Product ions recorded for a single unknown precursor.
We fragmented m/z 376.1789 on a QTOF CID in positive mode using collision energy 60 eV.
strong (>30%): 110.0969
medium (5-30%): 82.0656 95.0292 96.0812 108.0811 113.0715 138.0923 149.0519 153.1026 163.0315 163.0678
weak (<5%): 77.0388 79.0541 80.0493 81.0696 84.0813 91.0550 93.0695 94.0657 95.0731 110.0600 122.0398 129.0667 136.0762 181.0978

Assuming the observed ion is [M+H]+, M is 376.1789 - 1.0073 = 375.1716 Da.
Formula: C18H22FN5O3, +2.5 ppm, RDBE 10 (one of 69 candidates at 10 ppm).
Main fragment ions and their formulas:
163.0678 C9H8FN2+, loss of C9H15N3O3
149.0519 C8H6FN2+, loss of C10H17N3O3
113.0715 C5H9N2O+, loss of C13H14FN3O2
110.0969 C7H12N+, loss of C11H11FN4O3
108.0811 C7H10N+, loss of C11H13FN4O3
95.0292 C6H4F+, loss of C12H19N5O3
82.0656 C5H8N+, loss of C13H15FN4O3
Assigned: 1-(2-{3-[3-(3-fluorophenyl)-1,2,4-oxadiazol-5-yl]piperidin-1-yl}propanoyl)-3-methylurea / C18H22FN5O3 / CNC(=O)NC(=O)C(C)N1CCCC(c2nc(-c3cccc(F)c3)no2)C1
